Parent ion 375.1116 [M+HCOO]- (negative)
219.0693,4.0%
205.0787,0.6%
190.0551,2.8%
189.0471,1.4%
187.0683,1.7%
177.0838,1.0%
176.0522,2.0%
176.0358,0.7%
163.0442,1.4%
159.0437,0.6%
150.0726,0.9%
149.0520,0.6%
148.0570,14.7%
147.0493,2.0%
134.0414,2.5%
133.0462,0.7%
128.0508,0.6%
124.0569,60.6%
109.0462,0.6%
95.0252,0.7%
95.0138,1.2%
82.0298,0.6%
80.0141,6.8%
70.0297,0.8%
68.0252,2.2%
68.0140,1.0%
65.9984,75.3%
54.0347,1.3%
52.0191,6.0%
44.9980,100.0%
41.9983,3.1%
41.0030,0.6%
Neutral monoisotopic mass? 330.1128. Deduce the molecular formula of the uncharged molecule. C16H15FN4O3. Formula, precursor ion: C17H16FN4O5-. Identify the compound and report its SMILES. Cc1c(F)cccc1NC(=O)c1cn(CC(O)c2ccco2)nn1. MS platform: Orbitrap ID-X. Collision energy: NCE 60%.
